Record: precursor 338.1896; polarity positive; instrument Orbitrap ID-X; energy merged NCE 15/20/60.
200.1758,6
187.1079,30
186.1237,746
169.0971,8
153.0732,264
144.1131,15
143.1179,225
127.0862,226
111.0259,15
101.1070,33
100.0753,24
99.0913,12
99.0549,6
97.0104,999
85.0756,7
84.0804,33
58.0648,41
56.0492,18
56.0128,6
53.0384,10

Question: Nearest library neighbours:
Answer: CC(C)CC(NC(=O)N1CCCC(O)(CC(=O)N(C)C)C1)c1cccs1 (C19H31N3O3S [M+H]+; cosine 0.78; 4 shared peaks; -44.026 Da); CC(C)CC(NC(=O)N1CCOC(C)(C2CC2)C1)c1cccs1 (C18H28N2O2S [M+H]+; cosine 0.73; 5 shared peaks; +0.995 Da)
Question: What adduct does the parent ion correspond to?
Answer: [M+H]+
Question: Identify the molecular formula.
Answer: C17H27N3O2S
Question: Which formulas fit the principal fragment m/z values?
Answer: 186.1237 C8H16N3O2+, 153.0732 C9H13S+, 143.1179 C7H15N2O+, 127.0862 C6H11N2O+, 97.0104 C5H5S+
Question: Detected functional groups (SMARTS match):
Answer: amide; urea; thiophene
Question: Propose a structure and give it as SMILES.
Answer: CC(=O)N1CCCN(C(=O)NC(CC(C)C)c2cccs2)CC1
